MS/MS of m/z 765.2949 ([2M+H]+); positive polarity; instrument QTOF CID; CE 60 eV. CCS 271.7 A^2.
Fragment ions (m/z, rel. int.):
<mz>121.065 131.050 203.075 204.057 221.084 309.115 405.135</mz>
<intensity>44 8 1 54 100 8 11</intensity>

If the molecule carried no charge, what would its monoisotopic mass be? 382.1441. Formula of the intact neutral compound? C20H19FN4O3. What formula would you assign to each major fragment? 204.057 C10H7FN3O+. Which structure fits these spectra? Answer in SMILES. O=C(CC(NC(=O)c1nc(C)n(-c2ccc(F)cc2)n1)c1ccccc1)OC.
